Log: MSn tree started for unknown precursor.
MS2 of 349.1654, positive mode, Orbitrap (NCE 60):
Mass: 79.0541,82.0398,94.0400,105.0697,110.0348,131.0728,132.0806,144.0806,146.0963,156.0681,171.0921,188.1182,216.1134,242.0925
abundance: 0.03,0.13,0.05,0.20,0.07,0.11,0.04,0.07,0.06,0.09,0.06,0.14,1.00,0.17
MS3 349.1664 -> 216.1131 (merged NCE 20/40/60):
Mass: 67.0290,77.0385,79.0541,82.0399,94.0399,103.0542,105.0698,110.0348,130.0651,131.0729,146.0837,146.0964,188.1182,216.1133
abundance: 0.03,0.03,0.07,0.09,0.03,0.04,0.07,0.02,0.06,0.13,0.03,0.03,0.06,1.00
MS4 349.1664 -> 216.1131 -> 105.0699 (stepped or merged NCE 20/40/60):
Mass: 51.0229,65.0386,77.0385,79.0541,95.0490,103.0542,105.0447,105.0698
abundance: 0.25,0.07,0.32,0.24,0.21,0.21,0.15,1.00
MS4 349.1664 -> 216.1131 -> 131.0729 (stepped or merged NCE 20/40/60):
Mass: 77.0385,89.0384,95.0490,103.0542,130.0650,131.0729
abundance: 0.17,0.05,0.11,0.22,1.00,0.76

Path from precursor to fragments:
C20H21N4O2+ -(C8H7NO)-> C12H14N3O+ -(C4H5N3O)-> C8H9+
1. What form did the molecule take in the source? [M+H]+
2. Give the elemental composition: C20H20N4O2
3. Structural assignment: Cc1cc(C)cc(-n2ccnc(NC(=O)Nc3cccc(C)c3)c2=O)c1
